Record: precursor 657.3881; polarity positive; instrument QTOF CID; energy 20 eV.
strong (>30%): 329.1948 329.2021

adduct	[2M+H]+
formula	C18H24N4O2
